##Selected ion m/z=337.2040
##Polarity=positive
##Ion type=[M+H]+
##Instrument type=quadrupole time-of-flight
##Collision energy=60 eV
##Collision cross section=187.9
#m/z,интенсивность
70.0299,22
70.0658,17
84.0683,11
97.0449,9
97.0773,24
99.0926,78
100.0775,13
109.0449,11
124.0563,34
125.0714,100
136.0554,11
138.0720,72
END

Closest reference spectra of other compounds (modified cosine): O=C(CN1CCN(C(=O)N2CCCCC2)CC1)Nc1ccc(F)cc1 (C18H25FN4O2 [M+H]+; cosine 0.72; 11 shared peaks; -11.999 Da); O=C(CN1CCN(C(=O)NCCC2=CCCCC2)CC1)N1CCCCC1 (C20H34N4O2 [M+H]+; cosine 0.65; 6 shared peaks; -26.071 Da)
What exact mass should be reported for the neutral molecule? 336.1962
Which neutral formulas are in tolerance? C17H25FN4O2 (+1.7 ppm), C12H28N6O3S (+7.0 ppm), C13H21FN10 (+9.7 ppm); 27 CHNOPSFCl formulas within 10 ppm
Molecular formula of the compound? C17H25FN4O2
Annotated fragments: 125.0714 C6H9N2O+, 124.0563 C7H7FN+, 109.0449 C7H6F+, 100.0775 C5H10NO+, 99.0926 C5H11N2+, 97.0773 C5H9N2+, 70.0658 C4H8N+, 70.0299 C3H4NO+
Assigned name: 4-{[(4-fluorophenyl)carbamoyl]methyl}-N-methyl-N-(propan-2-yl)piperazine-1-carboxamide
Write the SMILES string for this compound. CC(C)N(C)C(=O)N1CCN(CC(=O)Nc2ccc(F)cc2)CC1
